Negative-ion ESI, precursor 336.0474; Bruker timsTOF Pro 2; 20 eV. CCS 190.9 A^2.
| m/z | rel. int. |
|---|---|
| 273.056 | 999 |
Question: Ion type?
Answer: [M-H]-
Question: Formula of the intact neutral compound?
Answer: C16H16ClNO3S
Question: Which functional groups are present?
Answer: amide, methoxy, benzene ring, aryl chloride
Question: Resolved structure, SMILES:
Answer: COc1ccc(C(=O)Nc2ccc(Cl)c(CS(C)=O)c2)cc1
